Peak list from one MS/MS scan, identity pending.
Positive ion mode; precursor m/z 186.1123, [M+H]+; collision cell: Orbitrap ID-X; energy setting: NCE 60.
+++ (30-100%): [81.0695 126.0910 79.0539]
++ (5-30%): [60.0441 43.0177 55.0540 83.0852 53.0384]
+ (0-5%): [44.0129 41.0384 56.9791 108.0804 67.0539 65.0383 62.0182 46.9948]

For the [M+H]+ case the neutral comes to 186.1123 - 1.0073 = 185.1050 Da.
A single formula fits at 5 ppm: C9H15NO3 (-0.9 ppm; RDBE 3).
Major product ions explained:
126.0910 C7H12NO+, loss of C2H4O2
83.0852 C6H11+, loss of C3H5NO3
81.0695 C6H9+, loss of C3H7NO3
79.0539 C6H7+, loss of C3H9NO3
60.0441 C2H6NO+, loss of C7H10O2
55.0540 C4H7+, loss of C5H9NO3
43.0177 C2H3O+, loss of C7H13NO2
Cleaved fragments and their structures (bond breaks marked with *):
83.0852 *C1CCC(*)CC1
81.0695 *C1CCC(*)CC1
79.0539 *C1CCC(*)CC1
60.0441 *NC(C)=O
This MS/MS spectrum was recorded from CC(=O)NC1CCC(C(=O)O)CC1, which has the formula C9H15NO3.
